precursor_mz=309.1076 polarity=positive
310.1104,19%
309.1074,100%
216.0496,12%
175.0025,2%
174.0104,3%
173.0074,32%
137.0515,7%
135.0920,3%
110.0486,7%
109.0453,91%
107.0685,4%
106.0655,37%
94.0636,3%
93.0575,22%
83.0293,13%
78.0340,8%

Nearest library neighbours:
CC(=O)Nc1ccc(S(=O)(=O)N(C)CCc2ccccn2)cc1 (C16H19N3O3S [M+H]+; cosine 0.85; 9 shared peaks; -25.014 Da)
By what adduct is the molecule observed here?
[M+H]+
Candidate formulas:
C15H17FN2O2S (+2.7 ppm), C17H15F3O2 (-6.8 ppm), C10H12N8O4 (+7.1 ppm), C15H14F2N2O3 (+10.0 ppm); 55 CHNOPSFCl formulas within 10 ppm
Which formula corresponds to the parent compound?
C15H17FN2O2S
Annotate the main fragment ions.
216.0496 C9H11FNO2S+, 173.0074 C7H6FO2S+, 109.0453 C7H6F+, 106.0655 C7H8N+, 93.0575 C6H7N+, 78.0340 C5H4N+
Propose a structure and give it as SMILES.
Cc1cc(S(=O)(=O)N(C)CCc2ccccn2)ccc1F
Instrument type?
Bruker timsTOF Pro 2
Which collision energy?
stepped 20/40/60 eV
Collision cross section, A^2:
166.6
